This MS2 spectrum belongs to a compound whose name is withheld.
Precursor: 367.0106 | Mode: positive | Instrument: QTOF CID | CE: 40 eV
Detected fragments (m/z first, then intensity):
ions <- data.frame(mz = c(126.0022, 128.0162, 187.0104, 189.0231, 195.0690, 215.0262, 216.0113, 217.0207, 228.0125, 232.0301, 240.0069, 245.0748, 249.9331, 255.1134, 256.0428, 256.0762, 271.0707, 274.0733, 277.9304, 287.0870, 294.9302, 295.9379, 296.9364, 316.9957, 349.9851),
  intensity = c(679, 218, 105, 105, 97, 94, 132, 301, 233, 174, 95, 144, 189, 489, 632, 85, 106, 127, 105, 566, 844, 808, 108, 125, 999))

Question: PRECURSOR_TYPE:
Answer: [M+H]+
Question: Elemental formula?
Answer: C15H15BrN2O2S
Question: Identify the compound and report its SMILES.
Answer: Cc1nscc1C(=O)N1CC(C)(C)Oc2cc(Br)ccc21
Question: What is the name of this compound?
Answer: 7-bromo-2,2-dimethyl-4-(3-methyl-1,2-thiazole-4-carbonyl)-3,4-dihydro-2H-1,4-benzoxazine
